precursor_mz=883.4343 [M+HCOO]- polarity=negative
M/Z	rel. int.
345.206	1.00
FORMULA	C43H66O16
NP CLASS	Terpenoids; Triterpenoids
GROUPS	carboxylic acid; ester; alcohol; methoxy; glycoside
SMILES	COC(=O)C1(C)CCC2(C(=O)OC3OC(CO)C(O)C(O)C3O)CCC3(C)C(=CCC4C5(C)CCC(OC6OC(C(=O)O)C(O)C(O)C6O)C(C)(C)C5CCC43C)C2C1
REPORTED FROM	Talinum fruticosum, Chenopodium quinoa
INSTRUMENT	Orbitrap ID-X
COLLISION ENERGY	NCE 20%
